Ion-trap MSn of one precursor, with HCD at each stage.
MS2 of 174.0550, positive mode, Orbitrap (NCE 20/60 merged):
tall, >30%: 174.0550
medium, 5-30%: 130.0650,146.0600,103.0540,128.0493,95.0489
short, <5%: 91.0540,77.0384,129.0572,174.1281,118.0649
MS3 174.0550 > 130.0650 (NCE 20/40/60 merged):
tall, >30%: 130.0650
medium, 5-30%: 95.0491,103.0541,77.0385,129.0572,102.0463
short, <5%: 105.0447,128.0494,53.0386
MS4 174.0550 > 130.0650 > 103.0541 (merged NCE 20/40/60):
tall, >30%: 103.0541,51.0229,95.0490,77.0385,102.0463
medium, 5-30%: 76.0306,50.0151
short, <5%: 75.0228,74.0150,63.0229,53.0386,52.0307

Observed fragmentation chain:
C10H8NO2+ -(CO2)-> C9H8N+ -(CHN)-> C8H7+
adduct: [M+H]+
formula: C10H7NO2
name: Quinoline-4-carboxylic acid
smiles: O=C(O)c1ccnc2ccccc12
